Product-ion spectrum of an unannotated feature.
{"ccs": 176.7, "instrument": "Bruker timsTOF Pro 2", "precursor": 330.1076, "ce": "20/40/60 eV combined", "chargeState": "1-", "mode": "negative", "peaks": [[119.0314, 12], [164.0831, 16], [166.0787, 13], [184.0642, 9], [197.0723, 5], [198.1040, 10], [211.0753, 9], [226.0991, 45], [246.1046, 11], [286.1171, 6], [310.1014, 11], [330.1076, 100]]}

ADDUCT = [M-H]-
FORMULA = C14H16F3N3O3
SMILES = CN(C)c1ccc(C(=O)N2CC(C(=O)O)C(C(F)(F)F)C2)cn1
